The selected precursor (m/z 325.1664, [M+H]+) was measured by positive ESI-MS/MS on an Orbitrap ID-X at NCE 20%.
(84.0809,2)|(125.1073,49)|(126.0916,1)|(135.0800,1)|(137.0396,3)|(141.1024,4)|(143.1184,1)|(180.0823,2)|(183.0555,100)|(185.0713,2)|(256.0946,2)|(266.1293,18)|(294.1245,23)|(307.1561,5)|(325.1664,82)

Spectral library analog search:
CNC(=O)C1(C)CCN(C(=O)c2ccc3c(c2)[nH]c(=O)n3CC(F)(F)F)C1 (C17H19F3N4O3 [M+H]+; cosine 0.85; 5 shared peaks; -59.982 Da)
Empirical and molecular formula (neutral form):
C18H20N4O2
What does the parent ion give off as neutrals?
H2O (water) to 307.1561; CH5N (methylamine) to 294.1245
Groups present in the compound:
amide; benzene ring; piperidine; pyrimidine
SMILES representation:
N1(C(=O)c2cncnc2-c2ccccc2)CCCC(C(=O)NC)C1
